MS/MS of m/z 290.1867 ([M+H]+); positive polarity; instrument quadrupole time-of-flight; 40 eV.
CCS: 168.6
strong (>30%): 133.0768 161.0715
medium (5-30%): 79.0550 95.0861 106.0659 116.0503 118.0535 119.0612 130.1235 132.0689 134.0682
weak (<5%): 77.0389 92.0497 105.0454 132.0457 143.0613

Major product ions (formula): 161.0715 C9H9N2O+; 133.0768 C8H9N2+; 132.0689 C8H8N2+; 130.1235 C7H16NO+; 119.0612 C7H7N2+; 118.0535 C7H6N2+; 95.0861 C7H11+; 79.0550 C6H7+
From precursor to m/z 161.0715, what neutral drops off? C7H15NO
Neutral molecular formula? C16H23N3O2
Determine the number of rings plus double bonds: 7
Moieties: alcohol, secondary amine, furan, pyrazole
Propose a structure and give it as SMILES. c1[nH]nc(-c2ccc(C)o2)c1CNCC1(CO)CCCC1
